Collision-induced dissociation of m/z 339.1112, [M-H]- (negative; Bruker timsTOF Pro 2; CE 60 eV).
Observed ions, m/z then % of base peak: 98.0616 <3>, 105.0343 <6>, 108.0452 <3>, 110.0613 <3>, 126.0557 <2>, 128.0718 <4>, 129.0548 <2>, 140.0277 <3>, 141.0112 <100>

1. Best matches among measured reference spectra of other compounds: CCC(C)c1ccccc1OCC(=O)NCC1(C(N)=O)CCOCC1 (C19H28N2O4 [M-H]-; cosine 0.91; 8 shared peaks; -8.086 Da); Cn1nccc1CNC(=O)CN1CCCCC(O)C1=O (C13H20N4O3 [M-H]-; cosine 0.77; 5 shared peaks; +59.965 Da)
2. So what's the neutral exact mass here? 340.1190
3. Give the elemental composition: C16H21ClN2O4
4. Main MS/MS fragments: 141.0112 C7H6ClO-, 128.0718 C6H10NO2-, 110.0613 C6H8NO-, 108.0452 C6H6NO-, 105.0343 C7H5O-
5. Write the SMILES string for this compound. Cc1cc(Cl)ccc1OCC(=O)NCC1(C(N)=O)CCOCC1
